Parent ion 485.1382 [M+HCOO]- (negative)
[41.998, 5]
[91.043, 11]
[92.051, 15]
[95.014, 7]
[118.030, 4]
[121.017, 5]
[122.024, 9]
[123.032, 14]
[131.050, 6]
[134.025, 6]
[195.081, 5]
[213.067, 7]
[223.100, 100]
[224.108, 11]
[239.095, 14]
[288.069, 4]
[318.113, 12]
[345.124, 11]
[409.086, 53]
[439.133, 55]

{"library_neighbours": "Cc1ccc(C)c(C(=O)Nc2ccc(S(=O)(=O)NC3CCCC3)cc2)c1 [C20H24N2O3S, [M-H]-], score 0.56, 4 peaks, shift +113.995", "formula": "C23H24N2O5S", "fragments": "439.133 C23H23N2O5S-; 409.086 C21H17N2O5S-; 224.108 C15H14NO-; 92.051 C6H6N-; 91.043 C6H5N-", "smiles": "COc1ccc(OC)c(NS(=O)(=O)c2ccc(NC(=O)CCc3ccccc3)cc2)c1", "instrument": "Orbitrap ID-X, MSn scans merged into one pseudo-MS2", "collision_energy": "stepped or merged NCE 15/20/40/60"}
